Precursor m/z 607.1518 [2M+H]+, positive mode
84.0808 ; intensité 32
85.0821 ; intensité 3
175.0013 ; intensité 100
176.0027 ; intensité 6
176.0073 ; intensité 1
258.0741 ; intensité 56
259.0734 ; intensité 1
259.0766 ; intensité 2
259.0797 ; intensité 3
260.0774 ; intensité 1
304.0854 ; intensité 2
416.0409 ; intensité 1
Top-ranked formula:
C13H12F3NO4
Annotated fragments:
258.0741 C12H11F3NO2+, 84.0808 C5H10N+
Any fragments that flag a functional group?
84.0808 = tetrahydropyridinium (piperidine type)
Does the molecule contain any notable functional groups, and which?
carboxylic acid, amide, phenol, benzene ring, piperidine, aryl fluoride
Structural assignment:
O=C(O)C1CCCCN1C(=O)c1cc(F)c(F)c(O)c1F
MS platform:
Bruker timsTOF Pro 2
Energy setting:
60 eV
CCS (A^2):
223.5
